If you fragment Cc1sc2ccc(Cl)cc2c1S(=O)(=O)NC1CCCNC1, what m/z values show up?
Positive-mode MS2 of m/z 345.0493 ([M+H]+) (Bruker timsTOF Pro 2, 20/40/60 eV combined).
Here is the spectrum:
345.051 100
84.081 76
163.054 12
180.988 8
196.983 5
Collision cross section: 177.3
